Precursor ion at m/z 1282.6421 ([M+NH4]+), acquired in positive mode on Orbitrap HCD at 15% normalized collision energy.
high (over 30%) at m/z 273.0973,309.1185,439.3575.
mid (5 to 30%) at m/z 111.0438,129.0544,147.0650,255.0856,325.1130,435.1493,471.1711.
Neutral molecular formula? C60H96O28
State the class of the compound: Lipids and lipid-like molecules > Prenol lipids > Terpene glycosides
Structural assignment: CC1OC(OC2C(CO)OC(OCC3OC(OC(=O)C45CCC(C)(C)CC4C4=CCC6C7(C)CCC(OC8OC(C(=O)O)C(O)C(OC9OC(CO)C(O)C(O)C9O)C8O)C(C)(C)C7CCC6(C)C4(C)CC5)C(O)C(O)C3O)C(O)C2O)C(O)C(O)C1O
